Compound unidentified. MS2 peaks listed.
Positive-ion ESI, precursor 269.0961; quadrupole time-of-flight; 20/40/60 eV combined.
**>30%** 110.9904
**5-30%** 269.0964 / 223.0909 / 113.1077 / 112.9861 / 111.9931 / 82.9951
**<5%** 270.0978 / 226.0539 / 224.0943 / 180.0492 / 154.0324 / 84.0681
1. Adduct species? [M+H]+
2. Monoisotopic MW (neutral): 268.0882
3. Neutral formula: C12H16N2O3S
4. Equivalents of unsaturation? 6
5. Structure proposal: C1CN(C(C)C(=O)O)CCN1C(=O)c1cccs1
